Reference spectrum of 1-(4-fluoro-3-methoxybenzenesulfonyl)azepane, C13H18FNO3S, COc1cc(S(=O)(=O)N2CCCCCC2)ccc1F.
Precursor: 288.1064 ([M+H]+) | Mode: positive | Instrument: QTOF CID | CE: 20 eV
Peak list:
288.107 <100>[C13H19FNO3S+] 218.029 <7>[C8H9FNO3S+] 206.028 <3>[C7H9FNO3S+] 190.999 <6> 189.002 <92>[C7H6FO3S+] 141.035 <8> 125.040 <9>[C7H6FO+] 99.104 <29>[C6H13N+] 98.097 <58>[C6H12N+] 70.065 <9>[C4H8N+]
Ion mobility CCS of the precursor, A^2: 160.0
